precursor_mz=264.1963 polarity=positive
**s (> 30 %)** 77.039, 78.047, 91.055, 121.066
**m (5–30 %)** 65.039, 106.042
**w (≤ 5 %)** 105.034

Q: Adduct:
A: [M+H]+
Q: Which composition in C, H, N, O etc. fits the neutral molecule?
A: C16H25NO2
Q: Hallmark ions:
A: 91.055 = benzyl/tropylium; 77.039 = phenyl
Q: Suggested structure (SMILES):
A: COc1cccc(CNCC2CCOC2C(C)C)c1
Q: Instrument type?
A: Bruker timsTOF Pro 2
Q: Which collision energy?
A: 60 eV
Q: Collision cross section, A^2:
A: 164.4
